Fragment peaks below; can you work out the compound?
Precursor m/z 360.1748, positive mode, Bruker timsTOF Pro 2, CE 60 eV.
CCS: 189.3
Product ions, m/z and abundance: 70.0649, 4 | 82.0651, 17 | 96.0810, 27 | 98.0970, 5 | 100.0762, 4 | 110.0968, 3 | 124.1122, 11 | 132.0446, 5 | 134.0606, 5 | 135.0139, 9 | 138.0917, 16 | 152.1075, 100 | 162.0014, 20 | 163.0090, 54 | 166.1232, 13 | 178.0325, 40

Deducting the [M+H]+ adduct from the precursor gives 360.1748 - 1.0073 = 359.1675 Da.
Elemental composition C19H25N3O2S (+2.2 ppm, RDBE 9), picked from 64 formulas within 10 ppm.
Explaining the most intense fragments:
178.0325 C9H8NOS+, loss of C10H18N2O
163.0090 C8H5NOS+, loss of C11H21N2O
162.0014 C8H4NOS+, loss of C11H22N2O
152.1075 C9H14NO+, loss of C10H12N2OS
138.0917 C8H12NO+, loss of C11H14N2OS
96.0810 C6H10N+, loss of C13H16N2O2S
82.0651 C5H8N+, loss of C14H18N2O2S
The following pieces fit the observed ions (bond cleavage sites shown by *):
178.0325 *Cc1nc2ccc(OC)cc2s1
163.0090 *c1nc2ccc(OC)cc2s1
162.0014 *c1nc2ccc(OC)cc2s1
96.0810 *CN1CCC(*)CC1
Output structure COc1ccc2nc(CN3CCC(N4CCCCC4=O)CC3)sc2c1, formula C19H25N3O2S.
